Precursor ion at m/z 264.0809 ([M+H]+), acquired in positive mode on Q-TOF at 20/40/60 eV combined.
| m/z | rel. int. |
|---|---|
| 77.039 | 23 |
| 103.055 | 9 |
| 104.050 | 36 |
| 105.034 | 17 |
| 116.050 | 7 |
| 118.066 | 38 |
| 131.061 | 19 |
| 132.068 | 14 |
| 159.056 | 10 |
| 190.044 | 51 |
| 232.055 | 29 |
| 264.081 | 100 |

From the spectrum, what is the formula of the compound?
C12H13N3O2S
Annotation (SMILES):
COC(=O)CSc1nnc(-c2ccccc2)n1C
